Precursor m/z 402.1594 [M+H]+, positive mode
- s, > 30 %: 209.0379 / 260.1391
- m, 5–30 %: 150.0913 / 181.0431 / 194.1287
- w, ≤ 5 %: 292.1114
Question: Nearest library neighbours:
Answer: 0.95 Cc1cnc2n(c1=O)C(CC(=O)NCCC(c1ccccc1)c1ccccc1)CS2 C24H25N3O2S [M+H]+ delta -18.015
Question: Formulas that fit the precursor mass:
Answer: C19H23N5O3S (-0.1 ppm), C27H19N3O (-1.7 ppm), C14H30Cl2N5O2P (+1.8 ppm), C20H16FN9 (+2.1 ppm), C13H29Cl2N7OS (-2.5 ppm); 56 CHNOPSFCl formulas within 5 ppm
Question: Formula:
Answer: C19H23N5O3S
Question: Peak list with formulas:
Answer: 260.1391 C14H18N3O2+; 209.0379 C9H9N2O2S+; 194.1287 C10H16N3O+; 181.0431 C8H9N2OS+; 150.0913 C9H12NO+
Question: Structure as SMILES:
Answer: Cc1ccc(OCC2CCN(C(=O)CC3CSc4ncc(C)c(=O)n43)C2)nn1
Question: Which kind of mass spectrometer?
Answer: Orbitrap ID-X
Question: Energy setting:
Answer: NCE 30%
